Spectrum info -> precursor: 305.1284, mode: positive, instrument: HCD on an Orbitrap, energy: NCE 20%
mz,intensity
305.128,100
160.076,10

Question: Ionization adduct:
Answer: [M+H]+
Question: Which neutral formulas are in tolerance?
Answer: C19H16N2O2 (-0.2 ppm), C12H16N8S (-2.4 ppm), C8H19ClF2N6O2 (-4.9 ppm); 22 CHNOPSFCl formulas within 5 ppm
Question: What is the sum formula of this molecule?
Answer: C19H16N2O2
Question: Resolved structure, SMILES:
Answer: COc1ccc2nccc(C(=O)N3Cc4ccccc4C3)c2c1
